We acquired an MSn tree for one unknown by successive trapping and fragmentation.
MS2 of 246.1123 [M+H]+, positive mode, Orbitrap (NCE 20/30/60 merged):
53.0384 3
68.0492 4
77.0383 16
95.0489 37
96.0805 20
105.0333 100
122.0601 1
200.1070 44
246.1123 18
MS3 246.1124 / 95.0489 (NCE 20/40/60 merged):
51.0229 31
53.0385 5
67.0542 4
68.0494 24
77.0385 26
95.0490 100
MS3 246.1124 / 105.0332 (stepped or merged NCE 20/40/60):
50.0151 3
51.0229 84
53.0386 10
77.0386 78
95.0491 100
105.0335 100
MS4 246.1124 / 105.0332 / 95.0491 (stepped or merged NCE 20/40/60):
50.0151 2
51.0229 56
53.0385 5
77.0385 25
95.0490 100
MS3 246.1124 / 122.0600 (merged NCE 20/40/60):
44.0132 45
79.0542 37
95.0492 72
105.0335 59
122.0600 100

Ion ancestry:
C14H16NO3+, minus C8H9NO2 gives C6H7O+
C14H16NO3+, minus C7H11NO2 gives C7H5O+
C14H16NO3+, minus C7H8O2 gives C7H8NO+
formula: C14H15NO3
smiles: O=C(O)C1C2CCC(C2)N1C(=O)c1ccccc1
